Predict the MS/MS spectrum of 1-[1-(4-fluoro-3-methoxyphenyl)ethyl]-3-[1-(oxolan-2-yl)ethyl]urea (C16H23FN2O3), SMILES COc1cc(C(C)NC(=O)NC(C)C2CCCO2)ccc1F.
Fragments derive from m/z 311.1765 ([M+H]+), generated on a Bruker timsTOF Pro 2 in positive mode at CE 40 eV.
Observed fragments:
# tall [above 30% of base peak]
99.081 116.107 153.072
# medium [5-30%]
81.070 98.097 103.055 138.048
# short [below 5%]
70.066 105.070 121.046
